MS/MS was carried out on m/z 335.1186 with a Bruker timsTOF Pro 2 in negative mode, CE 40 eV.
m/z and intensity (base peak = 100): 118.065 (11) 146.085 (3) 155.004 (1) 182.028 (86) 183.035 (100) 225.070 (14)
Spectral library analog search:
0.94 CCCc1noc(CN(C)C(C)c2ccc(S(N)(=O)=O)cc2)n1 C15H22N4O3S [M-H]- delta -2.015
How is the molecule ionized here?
[M-H]-
Give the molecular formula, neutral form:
C15H20N4O3S
SMILES:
CC(c1ccc(S(N)(=O)=O)cc1)N(C)Cc1nc(C2CC2)no1
